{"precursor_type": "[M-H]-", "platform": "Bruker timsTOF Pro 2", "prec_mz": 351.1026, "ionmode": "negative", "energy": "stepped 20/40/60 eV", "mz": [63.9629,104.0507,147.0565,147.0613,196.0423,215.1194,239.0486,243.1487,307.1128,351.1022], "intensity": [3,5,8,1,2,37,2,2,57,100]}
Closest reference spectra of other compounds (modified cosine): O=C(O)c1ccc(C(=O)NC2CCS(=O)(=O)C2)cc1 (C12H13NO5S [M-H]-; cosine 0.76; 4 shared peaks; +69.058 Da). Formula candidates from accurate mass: C12H23ClF2O7 (-0.5 ppm), C11H23F3N2O3S2 (-1.0 ppm), C16H20N2O5S (+1.7 ppm), C17H21O6P (+6.5 ppm); 105 CHNOPSFCl formulas within 10 ppm. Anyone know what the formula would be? C16H20N2O5S. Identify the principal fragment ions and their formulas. 307.1128 C15H19N2O3S-; 215.1194 C13H15N2O-; 147.0565 C8H7N2O-; 104.0507 C7H6N-. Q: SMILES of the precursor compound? CC1(C(=O)O)CCN(C(=O)c2ccc(N3CCCS3(=O)=O)cc2)C1.
